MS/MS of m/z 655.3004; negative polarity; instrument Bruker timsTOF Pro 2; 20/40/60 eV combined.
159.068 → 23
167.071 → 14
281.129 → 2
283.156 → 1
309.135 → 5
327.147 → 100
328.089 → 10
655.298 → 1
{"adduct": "[2M-H]-", "formula": "C17H20N4O3", "fragments": "327.147 C17H19N4O3-; 167.071 C9H11O3-; 159.068 C8H7N4-", "smiles": "O=C(CC1(C(=O)O)CCCCC1)Nc1cccc(-n2ccnn2)c1"}
